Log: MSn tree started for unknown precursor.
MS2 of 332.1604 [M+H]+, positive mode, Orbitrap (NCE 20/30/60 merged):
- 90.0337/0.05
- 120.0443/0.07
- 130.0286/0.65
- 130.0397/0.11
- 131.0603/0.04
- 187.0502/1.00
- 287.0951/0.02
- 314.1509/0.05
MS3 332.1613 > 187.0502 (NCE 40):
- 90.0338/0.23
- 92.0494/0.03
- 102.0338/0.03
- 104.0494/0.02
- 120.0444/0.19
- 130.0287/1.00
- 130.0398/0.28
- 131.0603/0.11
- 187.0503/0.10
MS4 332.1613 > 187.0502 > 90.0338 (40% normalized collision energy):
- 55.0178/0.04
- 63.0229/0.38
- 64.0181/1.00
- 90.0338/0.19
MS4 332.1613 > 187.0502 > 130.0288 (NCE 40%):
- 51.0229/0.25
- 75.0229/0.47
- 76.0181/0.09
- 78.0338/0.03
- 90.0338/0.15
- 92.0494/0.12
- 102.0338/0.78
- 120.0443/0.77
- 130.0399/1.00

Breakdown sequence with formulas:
C17H22N3O4+ -(C7H15NO2)-> C10H7N2O2+ -(C4H3NO2)-> C6H4N+
C17H22N3O4+ -(C7H15NO2)-> C10H7N2O2+ -(C2H3NO)-> C8H4NO+
Formula: C17H21N3O4. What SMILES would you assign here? COCC1(O)CCN(C(=O)c2ccccc2-c2nc(C)no2)CC1.
